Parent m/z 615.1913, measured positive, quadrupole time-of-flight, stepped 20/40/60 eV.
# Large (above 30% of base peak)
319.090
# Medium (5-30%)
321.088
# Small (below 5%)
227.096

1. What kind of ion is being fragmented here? [2M+Na]+
2. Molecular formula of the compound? C11H18F2N2O3S
3. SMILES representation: O=C(CCN1CCCS1(=O)=O)N1CC(CC(F)F)C1
